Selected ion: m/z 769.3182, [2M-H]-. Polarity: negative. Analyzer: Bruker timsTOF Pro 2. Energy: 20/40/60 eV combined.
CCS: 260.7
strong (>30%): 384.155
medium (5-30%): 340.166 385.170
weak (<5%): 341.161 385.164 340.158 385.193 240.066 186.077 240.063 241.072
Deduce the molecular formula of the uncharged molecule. C18H22F3N3O3
SMILES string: C(=O)(O)C1(C(=O)NCc2cc(C(F)(F)F)ccc2N2CCN(C)CC2)CC1
